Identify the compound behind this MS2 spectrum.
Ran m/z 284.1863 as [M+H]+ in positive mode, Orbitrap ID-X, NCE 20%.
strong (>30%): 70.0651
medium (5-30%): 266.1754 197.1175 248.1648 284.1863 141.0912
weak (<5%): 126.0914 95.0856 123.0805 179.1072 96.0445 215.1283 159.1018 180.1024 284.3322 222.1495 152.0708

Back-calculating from [M+H]+, 284.1863 - 1.0073 yields a neutral mass of 283.1790 Da.
My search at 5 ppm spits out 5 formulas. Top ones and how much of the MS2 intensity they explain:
C8H25N7O2S -0.1 ppm, 88%
C15H25NO4 +2.3 ppm, 94%
C13H27F2NOS +3.1 ppm, 78%
No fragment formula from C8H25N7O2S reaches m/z 159.1018, yet C15H25NO4 explains it as C8H15O3+.
Given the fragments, C15H25NO4 is the most plausible formula (+2.3 ppm; RDBE 4).
Product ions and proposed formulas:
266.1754 C15H24NO3+, loss of water (H2O)
248.1648 C15H22NO2+, loss of two waters (H4O2)
197.1175 C11H17O3+, loss of C4H9NO
141.0912 C8H13O2+, loss of C7H13NO2
126.0914 C7H12NO+, loss of C8H14O3
95.0856 C7H11+, loss of C8H15NO4
70.0651 C4H8N+, loss of C11H18O4
Parts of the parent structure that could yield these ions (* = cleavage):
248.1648 *C(C)C(*)CCCCC(=O)C(C)C(=O)N1C=CCC1
126.0914 *C(C)C(=O)N1C=CCC1
70.0651 *N1C=CCC1
What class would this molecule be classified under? Organic oxygen compounds > Organooxygen compounds > Carbonyl compounds
The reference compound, CC(C(=O)CCCCC(O)C(C)O)C(=O)N1C=CCC1, has the formula C15H25NO4.
